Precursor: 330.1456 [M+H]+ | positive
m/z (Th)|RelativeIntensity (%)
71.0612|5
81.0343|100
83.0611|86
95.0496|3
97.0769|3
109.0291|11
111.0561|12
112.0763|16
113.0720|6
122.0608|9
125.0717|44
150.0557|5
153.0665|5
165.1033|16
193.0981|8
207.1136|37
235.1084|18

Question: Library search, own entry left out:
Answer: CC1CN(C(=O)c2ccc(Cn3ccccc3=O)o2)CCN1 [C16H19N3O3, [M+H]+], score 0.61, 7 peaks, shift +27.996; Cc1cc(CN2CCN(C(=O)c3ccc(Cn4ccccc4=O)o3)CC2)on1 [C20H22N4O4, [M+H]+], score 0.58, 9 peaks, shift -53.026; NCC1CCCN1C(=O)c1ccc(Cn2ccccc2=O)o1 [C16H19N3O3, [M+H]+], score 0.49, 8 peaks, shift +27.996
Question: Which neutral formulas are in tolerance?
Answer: C17H19N3O4 (+2.3 ppm), C11H21F2N3O6 (-4.6 ppm), C17H22ClF2NO (+7.7 ppm), C8H18F3N9S (+7.7 ppm); 47 CHNOPSFCl formulas within 10 ppm
Question: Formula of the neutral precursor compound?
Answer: C17H19N3O4
Question: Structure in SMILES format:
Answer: CC(=O)N1CCN(C(=O)c2ccc(Cn3ccccc3=O)o2)CC1
Question: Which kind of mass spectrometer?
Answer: Bruker timsTOF Pro 2
Question: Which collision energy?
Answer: 40 eV
Question: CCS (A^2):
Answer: 168.0
